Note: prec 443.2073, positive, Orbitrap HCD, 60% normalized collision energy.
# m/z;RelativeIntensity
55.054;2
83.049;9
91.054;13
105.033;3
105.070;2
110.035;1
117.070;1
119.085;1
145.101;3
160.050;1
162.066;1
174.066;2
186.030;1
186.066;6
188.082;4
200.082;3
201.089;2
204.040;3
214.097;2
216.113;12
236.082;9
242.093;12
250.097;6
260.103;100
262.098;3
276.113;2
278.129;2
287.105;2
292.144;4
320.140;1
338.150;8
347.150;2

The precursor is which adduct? [M+H]+. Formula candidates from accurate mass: C19H36Cl2N2O5 (-0.2 ppm), C26H26N4O3 (-1.1 ppm), C19H31N4O6P (+4.3 ppm), C20H39ClO4S2 (+5.0 ppm); 77 CHNOPSFCl formulas within 5 ppm. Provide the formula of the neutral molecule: C26H26N4O3. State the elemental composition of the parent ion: C26H27N4O3+. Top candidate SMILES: COc1cccc(NC(=O)c2cnn3c2NC2=C(C(=O)CC(C)(C)C2)C3c2ccccc2)c1.
